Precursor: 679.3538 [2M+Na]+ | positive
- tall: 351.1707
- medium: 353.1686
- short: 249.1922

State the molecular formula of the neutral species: C16H28N2O3S
Which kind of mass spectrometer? Bruker timsTOF Pro 2
Energy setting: stepped 20/40/60 eV
Collision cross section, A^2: 269.5
